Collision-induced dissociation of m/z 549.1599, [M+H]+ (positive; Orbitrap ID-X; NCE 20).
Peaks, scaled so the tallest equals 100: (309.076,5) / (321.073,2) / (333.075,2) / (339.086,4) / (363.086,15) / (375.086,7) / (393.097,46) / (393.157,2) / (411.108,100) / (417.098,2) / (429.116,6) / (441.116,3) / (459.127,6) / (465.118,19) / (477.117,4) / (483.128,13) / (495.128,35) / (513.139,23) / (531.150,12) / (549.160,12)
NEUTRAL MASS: 548.1530
PRECURSOR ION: C26H29O13+
FRAGMENTS: 531.150 C26H27O12+, 513.139 C26H25O11+, 495.128 C26H23O10+, 483.128 C25H23O10+, 465.118 C25H21O9+, 411.108 C22H19O8+, 393.097 C22H17O7+, 363.086 C21H15O6+
NEUTRAL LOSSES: H2O (water) to 531.150; H4O2 (two waters) to 513.139
FORMULA: C26H28O13
RDBE: 13
CLASS: Phenylpropanoids and polyketides > Flavonoids
NP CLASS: Shikimates and Phenylpropanoids; Flavonoids; Flavones
GROUPS: phenol; alcohol; benzene ring
SMILES: O=c1cc(-c2ccccc2)oc2c(C3OC(CO)C(O)C(O)C3O)c(O)c(C3OCC(O)C(O)C3O)c(O)c12
NAME: Chrysin 6-C-arabinoside 8-C-glucoside
MAIN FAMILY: Lamiaceae
